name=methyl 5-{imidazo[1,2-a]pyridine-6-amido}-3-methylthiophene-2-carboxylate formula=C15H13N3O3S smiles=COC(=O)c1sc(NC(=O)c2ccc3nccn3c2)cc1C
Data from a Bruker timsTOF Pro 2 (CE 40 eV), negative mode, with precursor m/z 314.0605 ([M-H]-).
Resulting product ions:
BIG PEAKS, > 30 %: [117.046, 184.052, 254.039]
MID-SIZE PEAKS, 5–30 %: [82.996, 110.007, 136.994, 169.020, 173.018, 221.060, 222.067, 240.024, 314.060]
